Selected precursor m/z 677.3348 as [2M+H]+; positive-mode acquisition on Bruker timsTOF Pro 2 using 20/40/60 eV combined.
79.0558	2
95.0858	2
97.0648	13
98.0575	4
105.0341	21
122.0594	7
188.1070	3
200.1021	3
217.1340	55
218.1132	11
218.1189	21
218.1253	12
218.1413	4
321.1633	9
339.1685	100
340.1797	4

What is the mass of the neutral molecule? 338.1630. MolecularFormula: C20H22N2O3. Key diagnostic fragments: 105.0341 = benzoyl. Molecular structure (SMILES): c1ccc(C(=O)NC2(CNC(=O)c3ccccc3)CCOCC2)cc1.
